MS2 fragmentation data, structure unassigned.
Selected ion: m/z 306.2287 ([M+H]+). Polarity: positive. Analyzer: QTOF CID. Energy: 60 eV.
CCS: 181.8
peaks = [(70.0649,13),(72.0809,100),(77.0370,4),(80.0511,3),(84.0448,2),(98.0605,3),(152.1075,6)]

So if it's [M+H]+, the molecule itself is 306.2287 - 1.0073 = 305.2214 Da.
There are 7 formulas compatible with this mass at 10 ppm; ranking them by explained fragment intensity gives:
C16H27N5O -0.4 ppm, 100%
C13H28FN5O2 -4.2 ppm, 92%
C16H32FNOS +8.4 ppm, 92%
Taking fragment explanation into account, C16H27N5O ranks highest (-0.4 ppm; RDBE 6).
Fragment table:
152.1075 C9H14NO+, loss of C7H14N4
98.0605 C5H8NO+, loss of C11H20N4
77.0370 C6H5+, loss of C10H23N5O
72.0809 C4H10N+, loss of C12H18N4O
70.0649 C4H8N+, loss of C12H20N4O
Pieces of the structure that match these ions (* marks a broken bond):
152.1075 *C(=O)C1CC1C1CCNCC1
72.0809 *CCN(C)C
70.0649 *CCN(C)C
With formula C16H27N5O, the structure that explains the spectrum is CN(C)CCn1ccc(NC(=O)C2CC2C2CCNCC2)n1.
